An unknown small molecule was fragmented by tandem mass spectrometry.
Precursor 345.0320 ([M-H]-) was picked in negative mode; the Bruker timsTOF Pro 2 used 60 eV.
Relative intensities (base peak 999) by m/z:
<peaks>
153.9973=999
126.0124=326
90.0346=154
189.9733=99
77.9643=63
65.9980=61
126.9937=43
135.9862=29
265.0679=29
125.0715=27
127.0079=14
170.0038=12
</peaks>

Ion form [M-H]-; neutral M computed as 345.0320 + 1.0073 = 346.0393.
formula_candidates=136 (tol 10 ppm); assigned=C13H15ClN2O5S; error=+0.7 ppm; rdbe=7
Identify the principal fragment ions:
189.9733 C6H5ClNO2S-, loss of C7H9NO3
153.9973 C6H4NO2S-, loss of C7H10ClNO3
126.9937 C6H4ClO-, loss of C7H10N2O4S
77.9643 NO2S-, loss of C13H14ClNO3
Q: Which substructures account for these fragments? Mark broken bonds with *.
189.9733 *NS(=O)(=O)c1ccc(*)c(Cl)c1
77.9643 *NS(*)(=O)=O
The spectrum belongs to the C13H15ClN2O5S compound CC1(CNS(=O)(=O)c2ccc(C(=O)O)c(Cl)c2)CCC(=O)N1.
